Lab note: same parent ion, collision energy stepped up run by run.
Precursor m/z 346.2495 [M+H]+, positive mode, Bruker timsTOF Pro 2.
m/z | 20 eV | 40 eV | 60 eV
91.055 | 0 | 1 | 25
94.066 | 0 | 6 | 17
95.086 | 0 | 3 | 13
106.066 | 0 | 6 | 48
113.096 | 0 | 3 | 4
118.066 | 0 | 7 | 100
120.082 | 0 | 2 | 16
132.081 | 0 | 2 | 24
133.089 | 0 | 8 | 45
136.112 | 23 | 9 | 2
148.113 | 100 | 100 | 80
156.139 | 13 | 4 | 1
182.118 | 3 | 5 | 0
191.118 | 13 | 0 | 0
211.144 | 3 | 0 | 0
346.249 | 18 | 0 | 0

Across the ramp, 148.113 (C10H14N+) is the base peak at the low end and 118.066 (C8H8N+) at the high end.
{"fragments": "191.118 C11H15N2O+, 156.139 C9H18NO+, 148.113 C10H14N+, 136.112 C9H14N+, 133.089 C9H11N+, 132.081 C9H10N+, 120.082 C8H10N+, 118.066 C8H8N+", "formula": "C20H31N3O2", "smiles": "CCCNc1ccc(CNC(=O)N2CCOC3(CCCCC3)C2)cc1", "name": "N-{[4-(propylamino)phenyl]methyl}-1-oxa-4-azaspiro[5.5]undecane-4-carboxamide"}
